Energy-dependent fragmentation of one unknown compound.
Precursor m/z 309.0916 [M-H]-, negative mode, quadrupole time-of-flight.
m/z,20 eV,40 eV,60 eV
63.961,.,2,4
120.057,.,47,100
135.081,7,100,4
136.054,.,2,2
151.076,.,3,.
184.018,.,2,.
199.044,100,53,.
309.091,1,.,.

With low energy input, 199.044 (C9H11O3S-) is the prominent product ion; with high energy input, 120.057 (C8H8O-) is.
FRAGMENTS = 199.044 C9H11O3S-, 135.081 C9H11O-, 120.057 C8H8O-
FORMULA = C14H18N2O4S
SMILES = COc1c(C)cc(C)cc1S(=O)(=O)Nc1c(C)noc1C
